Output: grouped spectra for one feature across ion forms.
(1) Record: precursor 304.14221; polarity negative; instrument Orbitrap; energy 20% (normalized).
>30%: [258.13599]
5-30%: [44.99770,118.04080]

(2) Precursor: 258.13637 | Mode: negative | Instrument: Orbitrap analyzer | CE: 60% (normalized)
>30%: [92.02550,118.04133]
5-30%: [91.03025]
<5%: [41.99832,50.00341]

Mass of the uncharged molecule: 259.1440 from 304.14221 as [M+HCOO]-; 259.1436 from 258.13637 as [M-H]-.
formula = C13H17N5O
fragments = from the [M+HCOO]- precursor, 258.13599 C13H16N5O-; 118.04080 C6H4N3-
smiles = CC1NCCCC1NC(=O)c1cnc2nccn2c1
name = rac-N-[(2R,3R)-2-methylpiperidin-3-yl]imidazo[1,2-a]pyrimidine-6-carboxamide
